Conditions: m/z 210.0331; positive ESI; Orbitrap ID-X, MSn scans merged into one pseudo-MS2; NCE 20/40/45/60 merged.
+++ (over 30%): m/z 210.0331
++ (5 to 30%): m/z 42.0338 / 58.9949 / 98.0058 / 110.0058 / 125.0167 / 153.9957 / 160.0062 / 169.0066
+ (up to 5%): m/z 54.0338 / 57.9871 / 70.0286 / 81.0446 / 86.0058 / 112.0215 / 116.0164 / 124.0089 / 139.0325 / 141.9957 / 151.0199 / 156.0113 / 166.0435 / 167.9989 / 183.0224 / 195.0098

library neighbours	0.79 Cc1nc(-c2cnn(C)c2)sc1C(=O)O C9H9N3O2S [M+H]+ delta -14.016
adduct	[M+H]+
neutral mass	209.0259
candidate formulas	C8H7N3O2S (-0.4 ppm), C6HF2N7 (-1.6 ppm), C6H9FNO4P (+2.4 ppm), C8H4F5N (-2.7 ppm), C5H5F2N3O4 (+4.8 ppm); 6 CHNOPSFCl formulas within 5 ppm
formula	C8H7N3O2S
smiles	c1(-c2cnn(C)c2)ncc(C(=O)O)s1
